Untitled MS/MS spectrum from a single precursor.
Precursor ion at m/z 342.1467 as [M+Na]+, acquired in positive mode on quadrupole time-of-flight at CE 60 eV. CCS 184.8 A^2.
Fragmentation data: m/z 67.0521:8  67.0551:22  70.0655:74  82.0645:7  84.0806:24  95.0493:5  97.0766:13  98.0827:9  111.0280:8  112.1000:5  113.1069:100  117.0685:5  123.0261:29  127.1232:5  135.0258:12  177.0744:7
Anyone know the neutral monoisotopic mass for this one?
319.1566
Give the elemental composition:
C13H25N3O4S
In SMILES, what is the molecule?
O=C(CC1CCCC1)NCCNS(=O)(=O)N1CCOCC1
